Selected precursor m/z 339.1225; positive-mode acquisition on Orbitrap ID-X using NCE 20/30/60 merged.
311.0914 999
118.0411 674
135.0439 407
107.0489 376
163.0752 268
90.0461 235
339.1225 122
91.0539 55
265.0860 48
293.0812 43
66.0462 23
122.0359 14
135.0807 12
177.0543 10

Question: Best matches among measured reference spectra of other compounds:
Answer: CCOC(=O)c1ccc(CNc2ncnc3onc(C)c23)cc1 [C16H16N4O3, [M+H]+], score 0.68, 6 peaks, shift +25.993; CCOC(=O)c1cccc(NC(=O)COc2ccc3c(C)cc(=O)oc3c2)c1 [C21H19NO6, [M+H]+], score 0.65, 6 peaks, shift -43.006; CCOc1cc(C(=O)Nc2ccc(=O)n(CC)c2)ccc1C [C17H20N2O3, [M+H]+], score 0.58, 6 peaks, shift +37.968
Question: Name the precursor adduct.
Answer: [M+H]+
Question: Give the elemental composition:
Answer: C20H18O5
Question: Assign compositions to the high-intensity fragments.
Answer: 311.0914 C18H15O5+; 135.0439 C8H7O2+; 118.0411 C8H6O+
Question: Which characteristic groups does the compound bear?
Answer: ester; benzene ring
Question: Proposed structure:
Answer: CCOC(=O)c1ccc(COc2ccc3c(C)cc(=O)oc3c2)cc1
